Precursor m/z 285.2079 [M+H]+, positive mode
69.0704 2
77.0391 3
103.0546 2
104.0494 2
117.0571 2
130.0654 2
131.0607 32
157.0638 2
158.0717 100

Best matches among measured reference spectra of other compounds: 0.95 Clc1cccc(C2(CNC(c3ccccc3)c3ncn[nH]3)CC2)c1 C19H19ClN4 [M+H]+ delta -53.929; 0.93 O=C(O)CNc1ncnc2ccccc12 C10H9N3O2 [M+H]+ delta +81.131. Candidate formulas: C17H24N4 (+1.9 ppm), C11H26F2N4O2 (-6.2 ppm), C16H28O4 (+6.6 ppm); 6 CHNOPSFCl formulas within 10 ppm. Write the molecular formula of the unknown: C17H24N4. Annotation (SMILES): c1ccc(C(NC2CCCCCCC2)c2nnc[nH]2)cc1. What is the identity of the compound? N-[phenyl(4H-1,2,4-triazol-3-yl)methyl]cyclooctanamine. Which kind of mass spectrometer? Bruker timsTOF Pro 2. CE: 40 eV. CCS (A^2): 171.7.
